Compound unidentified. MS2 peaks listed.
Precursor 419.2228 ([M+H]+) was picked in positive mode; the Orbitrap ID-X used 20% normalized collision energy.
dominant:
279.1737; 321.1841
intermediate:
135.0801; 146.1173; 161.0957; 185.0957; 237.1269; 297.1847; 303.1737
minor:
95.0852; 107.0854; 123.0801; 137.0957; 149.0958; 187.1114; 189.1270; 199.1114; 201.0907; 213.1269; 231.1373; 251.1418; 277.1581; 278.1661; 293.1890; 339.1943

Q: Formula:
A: C24H31FO5
Q: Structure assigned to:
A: Fluorometholone acetate
Q: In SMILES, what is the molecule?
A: CC(=O)OC1(C(C)=O)CCC2C3CC(C)C4=CC(=O)C=CC4(C)C3(F)C(O)CC21C
